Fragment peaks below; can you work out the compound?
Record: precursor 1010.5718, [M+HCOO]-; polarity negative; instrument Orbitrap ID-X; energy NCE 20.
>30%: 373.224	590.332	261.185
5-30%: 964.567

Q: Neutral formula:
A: C52H79N5O12
Q: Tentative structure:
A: COC1CC2CCC(C)C(O)(O2)C(=O)C(=O)N2CCCCC2C(=O)OC(C(C)CC2CCC(n3cnnn3)C(OC)C2)CC(=O)C(C)C=C(C)C(O)C(OC)C(=O)C(C)CC(C)C=CC=CC=C1C
Q: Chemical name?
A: Zotarolimus
